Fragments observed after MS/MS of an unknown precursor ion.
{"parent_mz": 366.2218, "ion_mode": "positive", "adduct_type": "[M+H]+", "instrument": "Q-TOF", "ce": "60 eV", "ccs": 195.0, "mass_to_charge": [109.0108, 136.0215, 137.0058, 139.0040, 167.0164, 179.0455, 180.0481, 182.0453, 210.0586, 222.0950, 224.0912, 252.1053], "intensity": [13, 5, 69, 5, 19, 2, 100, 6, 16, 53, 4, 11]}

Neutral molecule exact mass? 365.2137
Seeing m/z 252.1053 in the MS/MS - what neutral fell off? C6H14N2
Assigned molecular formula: C19H31N3O2S
Rings/DBs: 6
functional_groups: amide; tertiary amine; piperazine; thiophene
Structure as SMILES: CCCN(CCN1CCN(CC)CC1)C(=O)c1cc2c(s1)CCOC2
